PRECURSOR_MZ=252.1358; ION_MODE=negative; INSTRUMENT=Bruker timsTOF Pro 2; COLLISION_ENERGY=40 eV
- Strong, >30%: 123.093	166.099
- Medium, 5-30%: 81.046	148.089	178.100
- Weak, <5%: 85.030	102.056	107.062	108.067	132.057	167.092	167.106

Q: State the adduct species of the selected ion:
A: [M-H]-
Q: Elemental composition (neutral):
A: C12H19N3O3
Q: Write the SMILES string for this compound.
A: CC(CNC(=O)c1cc(C(C)(C)C)n[nH]1)C(=O)O
Q: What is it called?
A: 3-[(3-tert-butyl-1H-pyrazol-5-yl)formamido]-2-methylpropanoic acid
